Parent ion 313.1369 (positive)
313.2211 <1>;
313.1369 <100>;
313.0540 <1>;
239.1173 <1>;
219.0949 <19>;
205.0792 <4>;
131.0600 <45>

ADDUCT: [M+H]+
CANDIDATE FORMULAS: C18H20N2OS (0.0 ppm), C10H22ClFN6S (-1.0 ppm), C14H23ClF2O3 (-2.4 ppm), C13H15F3N6 (-4.5 ppm); 18 CHNOPSFCl formulas within 5 ppm
FORMULA: C18H20N2OS
FRAGMENTS: 205.0792 C11H13N2S+, 131.0600 C8H7N2+
SMILES: Cc1cccc(OCCCSCc2nc3ccccc3[nH]2)c1
INSTRUMENT: Orbitrap ID-X
COLLISION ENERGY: NCE 20
